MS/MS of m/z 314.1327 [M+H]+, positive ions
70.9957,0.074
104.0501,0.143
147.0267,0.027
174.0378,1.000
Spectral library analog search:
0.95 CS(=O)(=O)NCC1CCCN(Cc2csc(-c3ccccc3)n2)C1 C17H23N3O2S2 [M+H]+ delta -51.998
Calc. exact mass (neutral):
313.1249
Molecular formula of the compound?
C17H19N3OS
Give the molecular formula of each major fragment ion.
174.0378 C10H8NS+, 104.0501 C7H6N+
Inferred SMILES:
O=C(NC1CN(Cc2csc(-c3ccccc3)n2)C1)C1CC1
Instrument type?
Bruker timsTOF Pro 2
Energy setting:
40 eV
Collision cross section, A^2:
176.7
